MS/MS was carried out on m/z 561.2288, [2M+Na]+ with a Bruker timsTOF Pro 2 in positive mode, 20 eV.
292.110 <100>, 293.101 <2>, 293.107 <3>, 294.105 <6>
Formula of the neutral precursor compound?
C12H19N3O2S
